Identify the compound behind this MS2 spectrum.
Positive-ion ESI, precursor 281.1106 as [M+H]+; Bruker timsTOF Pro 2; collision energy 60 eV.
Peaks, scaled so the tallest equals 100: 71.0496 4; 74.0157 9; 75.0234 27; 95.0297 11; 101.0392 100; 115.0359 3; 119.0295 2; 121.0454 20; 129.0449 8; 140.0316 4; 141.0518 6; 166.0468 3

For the [M+H]+ case the neutral comes to 281.1106 - 1.0073 = 280.1033 Da.
29 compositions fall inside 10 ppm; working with C14H14F2N2O2 (+3.5 ppm; RDBE 8).
Fragment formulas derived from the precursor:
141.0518 C8H7F2+, loss of C6H8N2O2
129.0449 C8H5N2+, loss of C6H10F2O2
121.0454 C8H6F+, loss of C6H9FN2O2
115.0359 C6H5F2+, loss of C8H10N2O2
95.0297 C6H4F+, loss of C8H11FN2O2
75.0234 C6H3+, loss of C8H12F2N2O2
71.0496 C4H7O+, loss of C10H8F2N2O
Portions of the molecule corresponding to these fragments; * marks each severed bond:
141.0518 *C(C)c1c(F)cccc1F
115.0359 *c1c(F)cccc1F
71.0496 *C1CCCO1
The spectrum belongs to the C14H14F2N2O2 compound CC(c1noc(C2CCCO2)n1)c1c(F)cccc1F.
